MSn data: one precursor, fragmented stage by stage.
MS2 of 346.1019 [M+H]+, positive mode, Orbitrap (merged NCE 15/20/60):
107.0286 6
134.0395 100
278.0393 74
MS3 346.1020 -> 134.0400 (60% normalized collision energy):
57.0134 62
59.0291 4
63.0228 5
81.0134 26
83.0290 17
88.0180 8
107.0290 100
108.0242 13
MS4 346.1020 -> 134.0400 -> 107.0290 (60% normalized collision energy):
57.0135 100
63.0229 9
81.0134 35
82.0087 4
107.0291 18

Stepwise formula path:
C17H17FN3O2S+ -(C9H12N2O2S)-> C8H5FN+ -(CHN)-> C7H4F+
Anyone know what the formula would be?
C17H16FN3O2S
Structural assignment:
N#Cc1ccc(F)c(CSc2nc(O)cc(=O)n2C2CCCC2)c1
